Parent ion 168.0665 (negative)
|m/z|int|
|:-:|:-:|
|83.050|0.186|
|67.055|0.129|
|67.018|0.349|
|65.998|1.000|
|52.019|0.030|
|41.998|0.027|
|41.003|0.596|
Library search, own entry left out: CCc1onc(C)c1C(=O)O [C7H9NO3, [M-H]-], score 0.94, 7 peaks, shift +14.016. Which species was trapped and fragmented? [M-H]-. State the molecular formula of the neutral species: C8H11NO3. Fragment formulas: 67.018 C4H3O-, 65.998 C3NO-. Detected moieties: carboxylic acid. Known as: 5-isopropyl-3-methylisoxazole-4-carboxylic acid. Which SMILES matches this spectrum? Cc1noc(C(C)C)c1C(=O)O. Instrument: Orbitrap ID-X. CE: NCE 60.
